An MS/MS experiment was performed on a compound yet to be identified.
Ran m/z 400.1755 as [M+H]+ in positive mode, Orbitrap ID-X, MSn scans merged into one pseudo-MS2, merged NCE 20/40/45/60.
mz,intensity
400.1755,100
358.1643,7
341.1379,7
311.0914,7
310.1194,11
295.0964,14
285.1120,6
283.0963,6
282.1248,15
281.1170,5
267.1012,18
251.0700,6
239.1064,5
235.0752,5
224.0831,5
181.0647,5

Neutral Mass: 399.1682
Precursor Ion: C22H26NO6+
Neutral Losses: C2H2O (ketene) to 358.1643
Formula: C22H25NO6
Np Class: Alkaloids > Tyrosine alkaloids > Phenethylisoquinoline alkaloids
Groups: amide, methoxy, benzene ring
Smiles: COc1cc2c(c(OC)c1OC)-c1ccc(OC)c(=O)cc1C(NC(C)=O)CC2
Name: colchicine
